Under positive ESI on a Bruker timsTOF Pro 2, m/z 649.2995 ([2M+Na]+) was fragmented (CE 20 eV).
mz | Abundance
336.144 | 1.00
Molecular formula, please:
C16H19N5O2
Annotate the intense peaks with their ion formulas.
336.144 C16H19N5NaO2+
